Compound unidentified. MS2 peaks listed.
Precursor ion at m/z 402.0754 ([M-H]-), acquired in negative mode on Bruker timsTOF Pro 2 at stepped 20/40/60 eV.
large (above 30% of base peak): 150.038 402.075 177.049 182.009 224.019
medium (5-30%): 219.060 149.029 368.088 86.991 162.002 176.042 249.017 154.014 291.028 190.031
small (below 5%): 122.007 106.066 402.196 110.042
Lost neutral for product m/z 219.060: C8H6FNOS. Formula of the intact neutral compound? C19H18FN3O2S2. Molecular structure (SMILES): O=C(CSCc1nc2sc3c(c2c(=O)[nH]1)CCCC3)Nc1ccc(F)cc1.
